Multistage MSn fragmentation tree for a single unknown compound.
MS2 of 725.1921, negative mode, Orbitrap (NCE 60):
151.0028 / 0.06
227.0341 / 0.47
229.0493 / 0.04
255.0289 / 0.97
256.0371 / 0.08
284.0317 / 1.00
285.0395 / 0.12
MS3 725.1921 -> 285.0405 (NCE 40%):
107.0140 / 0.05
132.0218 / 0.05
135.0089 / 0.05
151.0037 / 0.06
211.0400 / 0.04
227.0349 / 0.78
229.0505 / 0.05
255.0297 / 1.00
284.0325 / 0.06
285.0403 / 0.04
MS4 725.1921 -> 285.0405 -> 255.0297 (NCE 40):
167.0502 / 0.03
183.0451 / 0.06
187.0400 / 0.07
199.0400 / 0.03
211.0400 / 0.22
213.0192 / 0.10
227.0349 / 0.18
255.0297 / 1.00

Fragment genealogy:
C32H37O19- -(C17H28O13)-> C15H9O6- -(CH2O)-> C14H7O5-
{"adduct": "[M-H]-", "formula": "C32H38O19", "smiles": "CC1OC(OCC2OC(Oc3c(-c4ccc(O)cc4)oc4cc(O)cc(O)c4c3=O)C(OC3OCC(O)C(O)C3O)C(O)C2O)C(O)C(O)C1O", "name": "Camelliaside B", "reported_from": "Vicia faba, Phaseolus vulgaris, Camellia sinensis"}
